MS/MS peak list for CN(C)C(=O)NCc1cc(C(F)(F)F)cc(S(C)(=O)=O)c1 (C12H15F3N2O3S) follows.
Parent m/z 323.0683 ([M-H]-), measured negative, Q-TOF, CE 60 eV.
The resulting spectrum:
63.963 23 O2S-
78.986 65 CH3O2S-
144.020 11 C7H3F3-
151.025 9
152.030 10 C8H4F2N-
160.015 100
172.038 13 C8H5F3N-
204.070 11
